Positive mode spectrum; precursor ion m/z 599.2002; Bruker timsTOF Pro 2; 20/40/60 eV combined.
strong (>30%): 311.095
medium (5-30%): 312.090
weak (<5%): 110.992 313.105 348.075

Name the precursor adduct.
[2M+Na]+
Molecular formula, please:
C14H16N4OS
Give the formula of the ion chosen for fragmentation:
C28H32N8NaO2S2+
